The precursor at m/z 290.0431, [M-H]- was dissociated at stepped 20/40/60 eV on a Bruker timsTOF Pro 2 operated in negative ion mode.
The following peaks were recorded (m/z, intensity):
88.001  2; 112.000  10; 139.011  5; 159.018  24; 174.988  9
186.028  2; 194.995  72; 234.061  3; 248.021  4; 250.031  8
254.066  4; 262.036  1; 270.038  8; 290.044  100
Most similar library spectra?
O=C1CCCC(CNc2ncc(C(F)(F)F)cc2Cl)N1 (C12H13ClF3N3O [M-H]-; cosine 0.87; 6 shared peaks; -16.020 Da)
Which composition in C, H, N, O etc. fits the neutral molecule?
C10H9ClF3N5
Major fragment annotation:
194.995 C6H3ClF3N2-, 174.988 C6H2ClF2N2-, 159.018 C6H2F3N2-
Any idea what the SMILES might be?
FC(F)(F)c1cnc(NCCc2c[nH]nn2)c(Cl)c1
